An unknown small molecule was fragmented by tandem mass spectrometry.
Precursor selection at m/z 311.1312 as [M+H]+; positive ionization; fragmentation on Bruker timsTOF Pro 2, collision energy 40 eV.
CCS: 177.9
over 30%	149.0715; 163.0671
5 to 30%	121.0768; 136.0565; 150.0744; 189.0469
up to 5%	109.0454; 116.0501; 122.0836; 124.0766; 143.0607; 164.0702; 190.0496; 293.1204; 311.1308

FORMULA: C17H15FN4O
GROUPS: amide, benzene ring, pyridine, pyrazole, aryl fluoride
SMILES: Cc1ccc(NC(=O)c2ccn(-c3cccc(F)c3)n2)c(C)n1
NAME: N-(2,6-dimethylpyridin-3-yl)-1-(3-fluorophenyl)-1H-pyrazole-3-carboxamide
